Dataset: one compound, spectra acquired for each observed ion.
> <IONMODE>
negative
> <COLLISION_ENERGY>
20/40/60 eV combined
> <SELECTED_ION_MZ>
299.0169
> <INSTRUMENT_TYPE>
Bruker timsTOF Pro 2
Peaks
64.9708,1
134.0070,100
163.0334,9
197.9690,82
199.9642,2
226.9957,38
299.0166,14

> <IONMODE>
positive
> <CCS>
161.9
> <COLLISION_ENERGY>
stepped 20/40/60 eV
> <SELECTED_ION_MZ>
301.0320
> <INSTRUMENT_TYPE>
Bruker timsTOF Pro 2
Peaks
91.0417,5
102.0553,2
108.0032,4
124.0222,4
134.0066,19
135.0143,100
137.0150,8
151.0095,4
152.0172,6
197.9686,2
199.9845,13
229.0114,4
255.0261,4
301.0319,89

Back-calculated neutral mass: 300.0242 from 299.0169 as [M-H]-; 300.0247 from 301.0320 as [M+H]+.
Formula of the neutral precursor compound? C11H12N2O4S2. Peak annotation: from the [M+H]+ precursor, 255.0261 C10H11N2O2S2+, 229.0114 C8H9N2O2S2+, 199.9845 C7H6NO2S2+, 135.0143 C7H5NS+, 134.0066 C7H4NS+. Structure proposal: CC(C(=O)O)N(C)S(=O)(=O)c1cnc2ccsc2c1.
